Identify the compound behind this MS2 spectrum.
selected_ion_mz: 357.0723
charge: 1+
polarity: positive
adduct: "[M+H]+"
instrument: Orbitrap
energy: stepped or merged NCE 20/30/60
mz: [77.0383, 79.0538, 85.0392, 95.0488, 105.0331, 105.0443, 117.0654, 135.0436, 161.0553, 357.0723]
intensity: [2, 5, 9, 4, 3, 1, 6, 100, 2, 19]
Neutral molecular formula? C18H16N2O2S2
Predicted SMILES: c1nc(SCc2ccc3c(c2)OCO3)c2c3c(sc2n1)CCCC3
